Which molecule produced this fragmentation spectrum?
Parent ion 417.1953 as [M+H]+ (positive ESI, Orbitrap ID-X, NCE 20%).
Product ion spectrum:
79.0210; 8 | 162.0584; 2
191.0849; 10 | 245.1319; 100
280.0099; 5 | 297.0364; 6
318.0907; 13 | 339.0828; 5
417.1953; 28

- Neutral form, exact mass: 416.1882
- Dominant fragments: 318.0907 C15H16N3O3S+, 245.1319 C11H21N2O2S+, 191.0849 C7H15N2O2S+
- Assigned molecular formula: C21H28N4O3S
- Double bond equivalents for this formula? 10
- Substructures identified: sulfonamide; benzene ring; pyrrolidine
- In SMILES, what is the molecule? O=S(=O)(N1CCCCCC1)N1CCC(COc2ccc(-c3ccccc3)nn2)C1
